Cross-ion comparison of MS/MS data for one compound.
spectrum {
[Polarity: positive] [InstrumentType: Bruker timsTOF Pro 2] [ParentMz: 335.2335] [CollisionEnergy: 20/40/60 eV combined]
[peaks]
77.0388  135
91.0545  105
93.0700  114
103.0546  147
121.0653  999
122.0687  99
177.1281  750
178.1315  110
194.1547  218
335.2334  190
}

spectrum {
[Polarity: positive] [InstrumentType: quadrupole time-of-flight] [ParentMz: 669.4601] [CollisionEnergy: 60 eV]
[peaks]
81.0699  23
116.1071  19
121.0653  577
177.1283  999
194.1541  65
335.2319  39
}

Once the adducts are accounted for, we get 334.2262 from 335.2335 as [M+H]+, 334.2264 from 669.4601 as [2M+H]+.
Molecular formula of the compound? C19H30N2O3. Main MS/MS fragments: from the [M+H]+ precursor, 194.1547 C12H20NO+; 177.1281 C12H17O+; 121.0653 C8H9O+; 103.0546 C8H7+; 77.0388 C6H5+. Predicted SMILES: CC(C)COc1ccc(CCNC(=O)NC2CCC(O)CC2)cc1.
